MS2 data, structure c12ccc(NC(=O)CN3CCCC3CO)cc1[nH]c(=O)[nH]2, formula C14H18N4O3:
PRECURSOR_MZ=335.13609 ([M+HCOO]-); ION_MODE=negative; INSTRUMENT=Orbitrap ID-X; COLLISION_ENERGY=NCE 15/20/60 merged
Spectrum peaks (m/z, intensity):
m/z	INTENSITY [%]	assignment
41.99806	5	CNO-
44.99772	3
120.05620	8	C6H6N3-
147.04320	11	C7H5N3O-
148.05106	59	C7H6N3O-
289.13071	100	C14H17N4O3-
